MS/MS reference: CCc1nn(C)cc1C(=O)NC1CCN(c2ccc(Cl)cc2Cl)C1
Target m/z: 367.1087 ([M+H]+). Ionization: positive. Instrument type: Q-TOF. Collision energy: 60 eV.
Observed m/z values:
82.029|0.044 "C4H4NO+",82.065|0.027 "C5H8N+",83.061|0.028 "C4H7N2+",92.050|0.056 "C6H6N+",94.053|0.031 "C5H6N2+",109.077|0.223 "C6H9N2+",122.048|0.074,137.071|1.000 "C7H9N2O+",171.972|0.030 "C7H4Cl2N+",173.988|0.030 "C7H6Cl2N+"
